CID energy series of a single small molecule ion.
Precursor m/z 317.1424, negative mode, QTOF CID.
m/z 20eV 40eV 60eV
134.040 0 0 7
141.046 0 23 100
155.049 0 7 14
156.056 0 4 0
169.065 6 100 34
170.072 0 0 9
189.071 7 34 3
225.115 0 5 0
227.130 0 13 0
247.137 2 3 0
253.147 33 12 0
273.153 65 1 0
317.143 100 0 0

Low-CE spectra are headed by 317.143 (C16H18FN4O2-); high-CE spectra are headed by 141.046 (C9H5N2-).
Question: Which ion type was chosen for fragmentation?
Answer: [M-H]-
Question: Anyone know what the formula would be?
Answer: C16H19FN4O2
Question: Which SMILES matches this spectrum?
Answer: CCC(C(=O)O)N1CCn2c(Cc3ccccc3F)nnc2C1
